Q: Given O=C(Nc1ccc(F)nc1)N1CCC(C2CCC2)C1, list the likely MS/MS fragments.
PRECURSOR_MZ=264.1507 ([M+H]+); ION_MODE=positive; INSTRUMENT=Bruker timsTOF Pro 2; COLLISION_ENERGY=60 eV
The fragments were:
76.019	124
84.025	106
91.030	377
96.025	84	C5H3FN+
111.036	27	C5H4FN2+
119.025	999	C6H3N2O+
137.035	79
139.031	710	C6H4FN2O+
Ion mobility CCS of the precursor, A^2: 166.7
